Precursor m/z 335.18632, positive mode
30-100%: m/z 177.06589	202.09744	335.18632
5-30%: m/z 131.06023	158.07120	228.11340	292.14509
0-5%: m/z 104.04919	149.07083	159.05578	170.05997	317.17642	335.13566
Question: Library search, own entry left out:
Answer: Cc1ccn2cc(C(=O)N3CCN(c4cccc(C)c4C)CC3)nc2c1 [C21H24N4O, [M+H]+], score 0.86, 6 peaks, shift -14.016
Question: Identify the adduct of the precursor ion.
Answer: [M+H]+
Question: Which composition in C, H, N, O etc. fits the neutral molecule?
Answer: C20H22N4O
Question: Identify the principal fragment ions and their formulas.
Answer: 292.14509 C18H18N3O+, 228.11340 C13H14N3O+, 202.09744 C11H12N3O+, 158.07120 C9H8N3+, 131.06023 C8H7N2+
Question: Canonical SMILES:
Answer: Cc1ccc2nc(C(=O)N3CCN(c4ccccc4C)CC3)cn2c1
Question: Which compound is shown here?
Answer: 1-{6-METHYLIMIDAZO[1,2-A]PYRIDINE-2-CARBONYL}-4-(2-METHYLPHENYL)PIPERAZINE
Question: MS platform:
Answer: Orbitrap ID-X
Question: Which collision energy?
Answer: NCE 20/30/60 merged
